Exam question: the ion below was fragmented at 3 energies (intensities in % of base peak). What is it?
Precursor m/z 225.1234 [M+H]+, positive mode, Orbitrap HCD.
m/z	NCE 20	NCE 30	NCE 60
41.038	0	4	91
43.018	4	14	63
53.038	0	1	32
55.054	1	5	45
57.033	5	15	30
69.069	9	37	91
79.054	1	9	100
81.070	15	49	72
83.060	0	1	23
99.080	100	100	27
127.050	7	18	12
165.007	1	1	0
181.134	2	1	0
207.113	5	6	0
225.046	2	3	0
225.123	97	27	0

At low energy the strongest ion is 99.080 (C6H11O+), but at high energy 79.054 (C6H7+) outgrows it.
Can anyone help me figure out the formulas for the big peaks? 127.050 C5H7N2O2+; 99.080 C6H11O+; 83.060 C4H7N2+; 81.070 C6H9+; 79.054 C6H7+; 69.069 C5H9+; 57.033 C3H5O+; 55.054 C4H7+
Predicted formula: C11H16N2O3
Inferred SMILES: Cc1c(C(=O)O)cnn1CC1CCOCC1
